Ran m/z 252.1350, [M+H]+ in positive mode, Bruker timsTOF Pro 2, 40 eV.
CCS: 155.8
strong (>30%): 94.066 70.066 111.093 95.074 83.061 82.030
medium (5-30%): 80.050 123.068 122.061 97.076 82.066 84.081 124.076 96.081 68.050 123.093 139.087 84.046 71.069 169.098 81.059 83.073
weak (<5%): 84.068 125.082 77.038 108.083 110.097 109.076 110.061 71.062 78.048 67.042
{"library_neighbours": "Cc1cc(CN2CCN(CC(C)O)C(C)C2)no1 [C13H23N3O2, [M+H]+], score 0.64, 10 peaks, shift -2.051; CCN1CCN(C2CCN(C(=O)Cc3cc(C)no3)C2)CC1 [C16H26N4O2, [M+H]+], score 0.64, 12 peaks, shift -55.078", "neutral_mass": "251.1270", "candidate_formulas": "C12H17N3O3 (+2.9 ppm), C7H18ClN7O (+6.3 ppm), C10H14FN7 (-7.0 ppm); 9 CHNOPSFCl formulas within 10 ppm", "formula": "C12H17N3O3", "smiles": "CCCc1nn(C2CCN(C3CC3)C2=O)c(=O)o1", "name": "3-(1-cyclopropyl-2-oxopyrrolidin-3-yl)-5-propyl-2,3-dihydro-1,3,4-oxadiazol-2-one"}
